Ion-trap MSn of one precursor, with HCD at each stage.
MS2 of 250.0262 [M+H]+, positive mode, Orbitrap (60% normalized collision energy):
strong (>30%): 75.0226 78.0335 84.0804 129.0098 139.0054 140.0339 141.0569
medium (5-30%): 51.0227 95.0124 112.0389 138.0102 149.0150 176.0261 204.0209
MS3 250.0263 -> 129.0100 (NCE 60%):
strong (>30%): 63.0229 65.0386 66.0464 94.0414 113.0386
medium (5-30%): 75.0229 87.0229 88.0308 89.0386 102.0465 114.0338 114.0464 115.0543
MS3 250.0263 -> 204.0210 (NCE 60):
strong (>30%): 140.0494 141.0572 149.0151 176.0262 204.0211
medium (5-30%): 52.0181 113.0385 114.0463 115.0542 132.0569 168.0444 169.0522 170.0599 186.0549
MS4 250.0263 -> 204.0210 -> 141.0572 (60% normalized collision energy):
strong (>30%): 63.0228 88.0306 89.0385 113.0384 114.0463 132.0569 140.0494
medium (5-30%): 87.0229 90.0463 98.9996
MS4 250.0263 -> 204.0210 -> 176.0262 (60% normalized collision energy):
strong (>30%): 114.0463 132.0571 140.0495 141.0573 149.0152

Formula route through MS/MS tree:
C12H9ClNO3+ -(CH2O2)-> C11H7ClNO+ -(CClO)-> C10H7N+
C12H9ClNO3+ -(CH2O2)-> C11H7ClNO+ -(CO)-> C10H7ClN+
Formula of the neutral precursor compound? C12H8ClNO3
What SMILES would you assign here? O=C(O)c1ccc(=O)n(-c2cccc(Cl)c2)c1
What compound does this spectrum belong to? 1-(3-chlorophenyl)-6-oxo-1,6-dihydropyridine-3-carboxylic acid
